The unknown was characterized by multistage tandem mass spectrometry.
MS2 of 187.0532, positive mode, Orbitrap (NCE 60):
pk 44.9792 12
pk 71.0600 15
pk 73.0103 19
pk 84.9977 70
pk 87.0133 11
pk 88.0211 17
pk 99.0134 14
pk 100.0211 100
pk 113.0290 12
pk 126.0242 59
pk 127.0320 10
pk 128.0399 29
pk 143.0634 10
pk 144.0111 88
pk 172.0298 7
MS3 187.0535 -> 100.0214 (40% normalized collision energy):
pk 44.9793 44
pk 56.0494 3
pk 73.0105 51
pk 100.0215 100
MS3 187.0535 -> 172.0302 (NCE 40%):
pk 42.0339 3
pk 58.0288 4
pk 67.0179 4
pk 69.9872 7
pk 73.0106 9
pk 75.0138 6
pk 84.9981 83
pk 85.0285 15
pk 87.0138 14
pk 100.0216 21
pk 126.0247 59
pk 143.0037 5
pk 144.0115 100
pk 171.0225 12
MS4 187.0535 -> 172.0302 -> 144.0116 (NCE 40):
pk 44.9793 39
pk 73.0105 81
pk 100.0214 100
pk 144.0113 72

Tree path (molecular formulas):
C7H11N2O2S+ -(C3H5NO2)-> C4H6NS+
C7H11N2O2S+ -(CH3)-> C6H8N2O2S+ -(CH2N)-> C5H6NO2S+
Question: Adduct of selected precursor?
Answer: [M+H]+
Question: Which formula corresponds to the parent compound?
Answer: C7H10N2O2S
Question: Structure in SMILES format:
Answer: Cc1nc(N(C)C)sc1C(=O)O
